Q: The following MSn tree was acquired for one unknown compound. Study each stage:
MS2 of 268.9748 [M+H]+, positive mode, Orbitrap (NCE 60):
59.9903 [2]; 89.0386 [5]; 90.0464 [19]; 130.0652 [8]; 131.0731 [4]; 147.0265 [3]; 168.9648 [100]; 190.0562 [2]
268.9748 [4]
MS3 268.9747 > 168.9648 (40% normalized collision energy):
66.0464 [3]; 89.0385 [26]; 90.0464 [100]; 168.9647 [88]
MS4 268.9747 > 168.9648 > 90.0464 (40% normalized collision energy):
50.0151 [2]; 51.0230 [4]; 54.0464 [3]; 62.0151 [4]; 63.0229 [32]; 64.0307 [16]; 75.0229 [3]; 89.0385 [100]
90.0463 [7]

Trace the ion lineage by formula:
C10H10BrN2S+ -(C3H4N2S)-> C7H6Br+ -(Br)-> C7H6+
Q: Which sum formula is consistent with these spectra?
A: C10H9BrN2S
Q: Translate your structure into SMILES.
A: c1nc(N)sc1Cc1ccc(Br)cc1
